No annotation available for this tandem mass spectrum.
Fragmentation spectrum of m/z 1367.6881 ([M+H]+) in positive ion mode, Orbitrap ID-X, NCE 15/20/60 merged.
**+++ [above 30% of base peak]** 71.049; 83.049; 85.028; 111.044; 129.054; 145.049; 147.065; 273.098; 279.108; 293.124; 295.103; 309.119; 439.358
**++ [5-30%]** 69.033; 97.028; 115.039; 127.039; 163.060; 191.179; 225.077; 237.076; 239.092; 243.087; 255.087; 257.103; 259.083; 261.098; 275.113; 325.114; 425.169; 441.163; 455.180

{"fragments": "309.119 C12H21O9+; 293.124 C12H21O8+; 279.108 C11H19O8+; 273.098 C12H17O7+; 147.065 C6H11O4+; 129.054 C6H9O3+; 111.044 C6H7O2+; 85.028 C4H5O2+", "formula": "C65H106O30", "rdbe": "13", "groups": "ester; alcohol; glycoside", "smiles": "C12(C)CCC3C(C)(C)C(OC4OCC(O)C(O)C4OC4OC(CO)C(O)C(O)C4OC4OC(C)C(O)C(O)C4O)CCC3(C)C1CC=C1C3CC(C)(C)CCC3(C(=O)OC3OC(COC4OC(CO)C(OC5OC(C)C(O)C(O)C5O)C(O)C4O)C(O)C(O)C3O)CCC12C", "name": "Raddeanoside R8"}
